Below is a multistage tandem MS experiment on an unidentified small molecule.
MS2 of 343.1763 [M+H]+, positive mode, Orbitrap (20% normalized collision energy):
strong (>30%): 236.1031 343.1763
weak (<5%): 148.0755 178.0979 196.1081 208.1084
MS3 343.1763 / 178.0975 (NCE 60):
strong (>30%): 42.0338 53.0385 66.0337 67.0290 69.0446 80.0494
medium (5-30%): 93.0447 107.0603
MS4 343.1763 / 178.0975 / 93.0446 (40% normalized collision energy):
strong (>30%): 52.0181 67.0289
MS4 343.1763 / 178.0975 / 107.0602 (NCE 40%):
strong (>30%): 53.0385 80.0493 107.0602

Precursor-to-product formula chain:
C18H23N4O3+, minus C9H11NO2 gives C9H12N3O+, minus C4H7NO gives C5H5N2+
C18H23N4O3+, minus C9H11NO2 gives C9H12N3O+, minus C3H5NO gives C6H7N2+
Formula: C18H22N4O3
Smiles: Cc1cc(=O)n(CC(=O)N(C)c2ccccc2)c(N2CCOCC2)n1
Name: N-METHYL-2-[4-METHYL-2-(MORPHOLIN-4-YL)-6-OXO-1,6-DIHYDROPYRIMIDIN-1-YL]-N-PHENYLACETAMIDE
